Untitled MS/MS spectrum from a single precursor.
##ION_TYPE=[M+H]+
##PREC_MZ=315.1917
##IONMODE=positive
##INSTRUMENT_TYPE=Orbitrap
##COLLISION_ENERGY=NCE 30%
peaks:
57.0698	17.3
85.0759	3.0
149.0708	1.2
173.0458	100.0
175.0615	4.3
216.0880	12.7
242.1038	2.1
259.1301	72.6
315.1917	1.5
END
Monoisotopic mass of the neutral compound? 314.1855
Calculated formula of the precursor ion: C16H23N6O+
Which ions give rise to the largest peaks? 259.1301 C12H15N6O+; 216.0880 C10H10N5O+; 175.0615 C8H7N4O+; 173.0458 C8H5N4O+; 57.0698 C4H9+
How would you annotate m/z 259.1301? C12H15N6O+
Characteristic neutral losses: C4H8 (butene) to 259.1301
What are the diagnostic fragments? 57.0698 = butyl cation
What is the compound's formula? C16H22N6O
double_bond_equivalents: 9
Anyone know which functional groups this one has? amide; tertiary amine; pyridine; piperazine
Q: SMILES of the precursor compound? CC(C)(C)N1CCN(C(=O)c2ccc(-c3nc[nH]n3)nc2)CC1
